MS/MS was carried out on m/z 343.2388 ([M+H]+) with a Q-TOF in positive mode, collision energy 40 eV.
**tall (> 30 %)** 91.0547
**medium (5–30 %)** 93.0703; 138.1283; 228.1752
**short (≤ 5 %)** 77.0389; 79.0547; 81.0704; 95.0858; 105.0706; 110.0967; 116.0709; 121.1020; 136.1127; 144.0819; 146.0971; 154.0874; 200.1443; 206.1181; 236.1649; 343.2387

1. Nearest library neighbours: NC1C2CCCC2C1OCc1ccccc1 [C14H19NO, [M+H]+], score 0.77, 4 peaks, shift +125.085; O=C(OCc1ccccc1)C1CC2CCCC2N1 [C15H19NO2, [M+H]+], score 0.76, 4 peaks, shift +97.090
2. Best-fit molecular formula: C21H30N2O2
3. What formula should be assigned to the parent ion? C21H31N2O2+
4. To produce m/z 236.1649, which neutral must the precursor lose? C7H9N
5. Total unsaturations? 8
6. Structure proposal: CC1C(NC(=O)CC2COC2)CC2(CCC2)CN1Cc1ccccc1
